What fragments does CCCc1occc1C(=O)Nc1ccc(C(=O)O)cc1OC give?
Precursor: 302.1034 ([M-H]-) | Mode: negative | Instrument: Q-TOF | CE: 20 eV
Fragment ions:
151.028 4 C7H5NO3-
166.052 8 C8H8NO3-
226.088 11 C14H12NO2-
243.091 46 C14H13NO3-
258.114 100 C15H16NO3-
270.078 6 C15H12NO4-
287.081 6 C15H13NO5-
302.104 87 C16H16NO5-
